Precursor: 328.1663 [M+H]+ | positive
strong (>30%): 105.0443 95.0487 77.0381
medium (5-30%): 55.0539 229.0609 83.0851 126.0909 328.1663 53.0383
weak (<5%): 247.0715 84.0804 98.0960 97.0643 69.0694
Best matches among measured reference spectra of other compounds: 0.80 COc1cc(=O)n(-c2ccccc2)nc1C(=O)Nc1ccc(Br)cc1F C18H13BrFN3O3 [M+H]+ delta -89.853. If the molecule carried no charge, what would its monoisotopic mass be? 327.1583. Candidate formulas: C10H23ClFN7O2 (+1.4 ppm), C9H23FN7O3P (+1.9 ppm), C18H21N3O3 (+2.2 ppm), C16H26NO4P (-2.8 ppm); 18 CHNOPSFCl formulas within 5 ppm. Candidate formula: C18H21N3O3. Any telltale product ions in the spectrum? 84.0804 = tetrahydropyridinium (piperidine type), 77.0381 = phenyl. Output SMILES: COc1cc(=O)n(-c2ccccc2)nc1C(=O)N1CCC(C)CC1. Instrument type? Orbitrap ID-X. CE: NCE 45%.
